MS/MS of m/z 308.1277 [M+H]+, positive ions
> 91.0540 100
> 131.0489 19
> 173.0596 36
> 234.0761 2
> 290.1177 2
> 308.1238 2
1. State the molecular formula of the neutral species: C19H17NO3
2. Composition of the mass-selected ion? C19H18NO3+
3. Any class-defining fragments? 91.0540 = benzyl/tropylium
4. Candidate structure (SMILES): CC(=O)C1=C(O)C(=O)N(Cc2ccccc2)C1c1ccccc1
5. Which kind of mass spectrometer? Orbitrap ID-X
6. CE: NCE 30
